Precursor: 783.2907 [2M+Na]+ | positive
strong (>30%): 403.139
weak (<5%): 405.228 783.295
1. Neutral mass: 380.1503
2. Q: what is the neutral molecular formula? C19H25ClN2O4
3. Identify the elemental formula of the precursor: C38H50Cl2N4NaO8+
4. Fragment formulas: 403.139 C19H25ClN2NaO4+
5. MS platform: Bruker timsTOF Pro 2
6. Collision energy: 20 eV
7. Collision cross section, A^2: 263.5
